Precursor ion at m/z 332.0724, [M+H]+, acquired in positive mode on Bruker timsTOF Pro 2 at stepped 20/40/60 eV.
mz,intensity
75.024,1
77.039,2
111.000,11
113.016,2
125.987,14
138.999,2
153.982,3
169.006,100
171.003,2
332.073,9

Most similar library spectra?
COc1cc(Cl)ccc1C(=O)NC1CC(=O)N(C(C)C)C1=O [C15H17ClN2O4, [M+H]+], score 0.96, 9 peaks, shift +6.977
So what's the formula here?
C14H18ClNO4S
Give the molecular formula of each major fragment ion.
169.006 C8H6ClO2+; 111.000 C6H4Cl+
Any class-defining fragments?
77.039 = phenyl
Structural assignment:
C(NC(=O)c1ccc(Cl)cc1OC)C1(CS(C)(=O)=O)CC1
